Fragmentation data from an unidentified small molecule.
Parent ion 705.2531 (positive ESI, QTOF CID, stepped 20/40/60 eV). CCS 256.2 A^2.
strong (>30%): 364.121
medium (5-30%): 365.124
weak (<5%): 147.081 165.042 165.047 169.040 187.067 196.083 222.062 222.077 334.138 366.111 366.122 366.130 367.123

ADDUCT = [2M+Na]+
NEUTRAL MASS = 341.1310
FORMULA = C17H19N5OS
RDBE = 11
GROUPS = urea, benzene ring, pyrazole, thiazole
SMILES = Cc1nc(C(C)NC(=O)NCc2ccccc2-n2cccn2)cs1
